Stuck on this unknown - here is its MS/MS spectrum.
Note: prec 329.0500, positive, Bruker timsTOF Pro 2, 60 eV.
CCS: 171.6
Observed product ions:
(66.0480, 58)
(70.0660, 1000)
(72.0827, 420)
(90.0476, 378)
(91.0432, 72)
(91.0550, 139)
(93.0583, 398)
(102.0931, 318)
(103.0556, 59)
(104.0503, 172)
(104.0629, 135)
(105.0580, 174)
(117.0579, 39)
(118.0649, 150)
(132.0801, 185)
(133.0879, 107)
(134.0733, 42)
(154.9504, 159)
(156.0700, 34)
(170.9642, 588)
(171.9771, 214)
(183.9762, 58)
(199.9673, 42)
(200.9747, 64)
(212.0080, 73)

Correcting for [M+H]+, the parent compound comes out at 329.0500 - 1.0073 = 328.0427 Da.
The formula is C13H17BrN2O3 (+1.4 ppm, RDBE 6).
The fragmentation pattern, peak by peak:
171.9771 C6H7BrN+, loss of C7H11NO3
154.9504 C6H4Br+, loss of C7H14N2O3
118.0649 C8H8N+, loss of C5H10BrNO3
105.0580 C7H7N+, loss of C6H11BrNO3
104.0503 C7H6N+, loss of C6H12BrNO3
102.0931 C5H12NO+, loss of C8H6BrNO2
93.0583 C6H7N+, loss of C7H11BrNO3
72.0827 C4H10N+, loss of C9H8BrNO3
70.0660 C4H8N+, loss of C9H10BrNO3
Substructures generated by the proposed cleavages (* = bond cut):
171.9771 *Nc1ccc(Br)cc1
154.9504 *c1ccc(Br)cc1
93.0583 *Nc1ccc(*)cc1
72.0827 *CNC(*)CC
Verdict: N(CC(=O)Nc1ccc(Br)cc1)C(CC)C(=O)OC (formula C13H17BrN2O3).
